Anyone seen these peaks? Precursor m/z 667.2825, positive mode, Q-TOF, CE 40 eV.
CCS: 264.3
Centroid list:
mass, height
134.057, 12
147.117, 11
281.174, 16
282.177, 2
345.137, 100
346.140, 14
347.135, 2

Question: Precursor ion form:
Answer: [2M+Na]+
Question: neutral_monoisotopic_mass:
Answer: 322.1463
Question: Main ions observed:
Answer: 147.117 C11H15+
Question: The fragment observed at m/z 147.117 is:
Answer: C11H15+
Question: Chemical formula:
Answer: C15H22N4O2S
Question: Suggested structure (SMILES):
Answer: CC(C)Cc1ccc(CS(=O)(=O)C(C)c2nnnn2C)cc1
Question: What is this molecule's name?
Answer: 1-methyl-5-(1-{[4-(2-methylpropyl)phenyl]methanesulfonyl}ethyl)-1H-1,2,3,4-tetrazole
